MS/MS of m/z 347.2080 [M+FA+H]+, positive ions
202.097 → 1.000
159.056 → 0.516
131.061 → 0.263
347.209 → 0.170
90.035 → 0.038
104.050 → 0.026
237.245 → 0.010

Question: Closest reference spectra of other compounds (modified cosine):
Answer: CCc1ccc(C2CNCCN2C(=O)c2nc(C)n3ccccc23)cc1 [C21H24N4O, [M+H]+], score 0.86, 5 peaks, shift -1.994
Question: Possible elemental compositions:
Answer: C17H24N4O (+0.8 ppm), C16H29ClN2O (-5.3 ppm), C17H29FOS (+9.8 ppm); 11 CHNOPSFCl formulas within 10 ppm
Question: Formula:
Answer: C17H24N4O
Question: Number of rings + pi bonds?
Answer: 8
Question: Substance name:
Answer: 5-[4-(butan-2-yl)piperazine-1-carbonyl]-1-methyl-1H-1,3-benzodiazole
Question: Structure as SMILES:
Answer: CCC(C)N1CCN(C(=O)c2ccc3c(c2)ncn3C)CC1
Question: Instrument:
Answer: Bruker timsTOF Pro 2
Question: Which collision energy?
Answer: stepped 20/40/60 eV
Question: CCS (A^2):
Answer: 188.0
